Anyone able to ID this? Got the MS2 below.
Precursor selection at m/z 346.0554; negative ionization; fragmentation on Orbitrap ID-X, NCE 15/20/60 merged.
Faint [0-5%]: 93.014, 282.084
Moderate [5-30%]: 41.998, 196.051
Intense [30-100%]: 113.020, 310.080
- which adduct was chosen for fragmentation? [M+Cl]-
- Parent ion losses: ClH (hydrogen chloride) to 310.080
- Molecular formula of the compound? C17H11F2N3O
- Please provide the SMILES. O=C(Nc1cnc(-c2ccccc2)nc1)c1ccc(F)c(F)c1
